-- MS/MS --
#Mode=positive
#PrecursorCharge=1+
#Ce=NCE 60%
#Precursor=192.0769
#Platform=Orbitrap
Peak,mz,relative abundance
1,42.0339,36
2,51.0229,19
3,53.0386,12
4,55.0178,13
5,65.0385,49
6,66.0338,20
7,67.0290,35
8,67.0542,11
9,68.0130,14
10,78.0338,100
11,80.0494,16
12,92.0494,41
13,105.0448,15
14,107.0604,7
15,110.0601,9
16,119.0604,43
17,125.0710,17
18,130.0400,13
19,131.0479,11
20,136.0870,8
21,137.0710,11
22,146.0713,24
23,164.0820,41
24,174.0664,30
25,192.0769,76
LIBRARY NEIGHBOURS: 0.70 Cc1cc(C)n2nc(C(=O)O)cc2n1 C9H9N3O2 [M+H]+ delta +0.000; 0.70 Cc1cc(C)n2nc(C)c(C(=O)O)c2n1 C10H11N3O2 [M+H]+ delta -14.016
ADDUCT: [M+H]+
NEUTRAL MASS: 191.0695
CANDIDATE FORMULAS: C9H9N3O2 (+0.8 ppm)
FORMULA: C9H9N3O2
GROUPS: carboxylic acid, pyrazole, pyrimidine
SMILES: Cc1cc(C)n2ncc(C(=O)O)c2n1
